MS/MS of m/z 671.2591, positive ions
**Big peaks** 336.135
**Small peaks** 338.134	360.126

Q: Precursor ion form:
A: [2M+H]+
Q: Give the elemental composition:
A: C19H17N3O3
Q: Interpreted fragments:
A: 336.135 C19H18N3O3+
Q: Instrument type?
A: Bruker timsTOF Pro 2
Q: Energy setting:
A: 20 eV
Q: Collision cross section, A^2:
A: 245.0
